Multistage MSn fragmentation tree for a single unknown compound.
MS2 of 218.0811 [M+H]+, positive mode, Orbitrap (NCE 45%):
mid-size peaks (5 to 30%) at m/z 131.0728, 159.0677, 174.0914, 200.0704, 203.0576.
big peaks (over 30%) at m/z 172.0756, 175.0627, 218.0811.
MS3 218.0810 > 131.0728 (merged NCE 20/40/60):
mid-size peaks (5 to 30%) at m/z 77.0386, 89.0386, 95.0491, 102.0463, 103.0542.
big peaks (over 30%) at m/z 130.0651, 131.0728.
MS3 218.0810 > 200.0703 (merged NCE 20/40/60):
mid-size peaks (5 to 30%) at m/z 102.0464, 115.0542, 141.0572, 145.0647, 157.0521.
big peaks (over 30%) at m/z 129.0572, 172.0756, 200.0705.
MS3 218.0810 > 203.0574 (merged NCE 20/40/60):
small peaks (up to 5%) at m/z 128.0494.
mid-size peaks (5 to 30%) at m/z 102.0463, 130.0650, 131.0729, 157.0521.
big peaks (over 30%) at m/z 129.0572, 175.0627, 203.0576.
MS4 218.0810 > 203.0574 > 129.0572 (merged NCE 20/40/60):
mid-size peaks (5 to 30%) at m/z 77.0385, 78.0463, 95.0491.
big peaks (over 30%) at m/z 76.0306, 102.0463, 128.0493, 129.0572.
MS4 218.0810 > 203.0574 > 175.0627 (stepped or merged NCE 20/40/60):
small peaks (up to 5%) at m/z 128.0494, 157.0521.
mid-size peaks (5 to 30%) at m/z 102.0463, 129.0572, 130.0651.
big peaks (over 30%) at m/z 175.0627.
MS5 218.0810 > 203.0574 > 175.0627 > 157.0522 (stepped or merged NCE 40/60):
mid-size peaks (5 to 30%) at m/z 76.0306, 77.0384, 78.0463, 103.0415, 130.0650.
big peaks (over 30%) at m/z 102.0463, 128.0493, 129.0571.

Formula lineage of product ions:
C12H12NO3+ -(C3H3O3)-> C9H9N+
C12H12NO3+ -(H2O)-> C12H10NO2+
C12H12NO3+ -(CH3)-> C11H9NO3+ -(C2H2O3)-> C9H7N+
C12H12NO3+ -(CH3)-> C11H9NO3+ -(CO)-> C10H9NO2+ -(H2O)-> C10H7NO+
FORMULA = C12H11NO3
SMILES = COc1ccc2cc(C(=O)O)c(C)nc2c1
